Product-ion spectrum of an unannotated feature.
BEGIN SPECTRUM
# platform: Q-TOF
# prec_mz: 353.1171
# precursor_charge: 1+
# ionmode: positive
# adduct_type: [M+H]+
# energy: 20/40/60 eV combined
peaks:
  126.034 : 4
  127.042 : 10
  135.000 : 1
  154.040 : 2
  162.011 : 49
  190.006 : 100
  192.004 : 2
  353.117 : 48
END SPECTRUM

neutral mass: 352.1091
precursor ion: C19H18ClN4O+
formula: C19H17ClN4O
rdbe: 13
smiles: O=C(c1cc(Cl)cc2cccnc12)N1CCC(c2cnccn2)CC1
name: 6-chloro-8-[4-(pyrazin-2-yl)piperidine-1-carbonyl]quinoline
